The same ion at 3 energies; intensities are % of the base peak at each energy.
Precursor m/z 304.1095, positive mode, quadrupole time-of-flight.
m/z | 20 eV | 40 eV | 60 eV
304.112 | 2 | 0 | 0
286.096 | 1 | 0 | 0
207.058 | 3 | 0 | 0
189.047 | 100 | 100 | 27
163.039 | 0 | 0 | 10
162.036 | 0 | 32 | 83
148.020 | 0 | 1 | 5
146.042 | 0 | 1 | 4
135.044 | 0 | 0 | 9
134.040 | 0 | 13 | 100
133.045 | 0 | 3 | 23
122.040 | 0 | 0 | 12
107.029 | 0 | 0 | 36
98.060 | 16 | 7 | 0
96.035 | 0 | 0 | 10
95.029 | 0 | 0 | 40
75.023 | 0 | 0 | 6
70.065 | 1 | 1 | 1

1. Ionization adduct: [M+H]+
2. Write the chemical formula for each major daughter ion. 189.047 C10H6FN2O+, 98.060 C5H8NO+, 95.029 C6H4F+
3. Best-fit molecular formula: C15H14FN3O3
4. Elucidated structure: O=C1CCC(COC(=O)c2c[nH]nc2-c2ccc(F)cc2)N1
